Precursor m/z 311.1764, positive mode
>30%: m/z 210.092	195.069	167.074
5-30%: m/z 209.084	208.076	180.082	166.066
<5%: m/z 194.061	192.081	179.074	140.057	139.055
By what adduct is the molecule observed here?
[M+H]+
Uncharged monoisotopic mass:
310.1681
Elemental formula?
C19H22N2O2
Assigned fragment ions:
210.092 C14H12NO+, 209.084 C14H11NO+, 208.076 C14H10NO+, 195.069 C13H9NO+, 180.082 C13H10N+, 167.074 C12H9N+, 166.066 C12H8N+
Which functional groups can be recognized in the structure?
amide; alcohol; aniline nitrogen; benzene ring; pyrrolidine
Proposed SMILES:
Cc1ccc(Nc2ccccc2C(=O)N2CCC(CO)C2)cc1
MS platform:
Bruker timsTOF Pro 2
CE:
60 eV
Collision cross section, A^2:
174.0
